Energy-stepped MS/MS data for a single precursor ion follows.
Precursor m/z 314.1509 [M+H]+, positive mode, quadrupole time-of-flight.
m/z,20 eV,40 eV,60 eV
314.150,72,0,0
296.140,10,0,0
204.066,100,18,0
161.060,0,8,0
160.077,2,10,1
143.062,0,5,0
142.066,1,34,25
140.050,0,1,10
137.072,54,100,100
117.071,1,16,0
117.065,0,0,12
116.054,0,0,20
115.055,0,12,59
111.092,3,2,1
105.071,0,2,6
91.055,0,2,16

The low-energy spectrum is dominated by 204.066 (C11H10NO3+), the high-energy spectrum by 137.072 (C7H9N2O+).
Question: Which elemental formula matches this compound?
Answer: C17H19N3O3
Question: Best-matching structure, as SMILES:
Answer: Cc1nn(C)c(C)c1C(=O)N1CCc2cccc(C(=O)O)c2C1
